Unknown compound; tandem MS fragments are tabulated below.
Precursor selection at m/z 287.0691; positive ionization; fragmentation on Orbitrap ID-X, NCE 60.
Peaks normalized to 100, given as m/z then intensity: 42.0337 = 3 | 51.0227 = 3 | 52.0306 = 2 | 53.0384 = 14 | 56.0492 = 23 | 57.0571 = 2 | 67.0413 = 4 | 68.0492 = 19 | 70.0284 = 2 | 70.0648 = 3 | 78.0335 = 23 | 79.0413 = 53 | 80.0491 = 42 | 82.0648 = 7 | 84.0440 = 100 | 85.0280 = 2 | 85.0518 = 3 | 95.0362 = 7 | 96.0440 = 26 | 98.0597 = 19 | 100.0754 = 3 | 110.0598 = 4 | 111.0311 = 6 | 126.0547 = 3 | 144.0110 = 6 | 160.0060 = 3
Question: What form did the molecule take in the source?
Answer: [M+H]+
Question: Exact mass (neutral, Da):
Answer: 286.0623
Question: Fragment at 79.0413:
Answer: C5H5N+
Question: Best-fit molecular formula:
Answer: C11H14N2O5S
Question: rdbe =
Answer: 6
Question: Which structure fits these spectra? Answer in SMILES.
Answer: O=C(O)CC1CN(S(=O)(=O)c2cccnc2)CCO1
